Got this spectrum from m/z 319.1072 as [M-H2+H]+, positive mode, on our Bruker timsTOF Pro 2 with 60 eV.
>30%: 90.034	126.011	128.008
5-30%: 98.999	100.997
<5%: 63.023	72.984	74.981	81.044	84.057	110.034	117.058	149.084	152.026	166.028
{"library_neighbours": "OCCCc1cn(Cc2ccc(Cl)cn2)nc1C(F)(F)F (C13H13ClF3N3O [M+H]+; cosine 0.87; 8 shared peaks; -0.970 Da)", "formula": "C14H17ClN6O", "name": "N-[(5-chloropyridin-2-yl)methyl]-3,7-dimethyl-5H,6H,7H,8H-[1,2,4]triazolo[4,3-a]pyrazine-6-carboxamide", "smiles": "Cc1nnc2n1CC(C(=O)NCc1ccc(Cl)cn1)N(C)C2"}
